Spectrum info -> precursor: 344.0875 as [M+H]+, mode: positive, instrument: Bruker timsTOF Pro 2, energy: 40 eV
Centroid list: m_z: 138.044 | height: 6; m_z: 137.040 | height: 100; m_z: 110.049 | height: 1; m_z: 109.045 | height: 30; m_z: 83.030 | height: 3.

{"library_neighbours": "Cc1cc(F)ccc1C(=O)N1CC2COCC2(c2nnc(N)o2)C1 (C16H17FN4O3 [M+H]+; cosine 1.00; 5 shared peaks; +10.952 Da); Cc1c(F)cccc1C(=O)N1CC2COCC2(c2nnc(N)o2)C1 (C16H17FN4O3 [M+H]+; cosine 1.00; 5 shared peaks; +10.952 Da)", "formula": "C17H14FN3O2S", "precursor_ion": "C17H15FN3O2S+", "fragments": "137.040 C8H6FO+, 109.045 C7H6F+", "groups": "amide; methoxy; benzene ring; aryl fluoride", "smiles": "COc1cccc(-c2nsc(NC(=O)c3ccc(F)cc3C)n2)c1"}
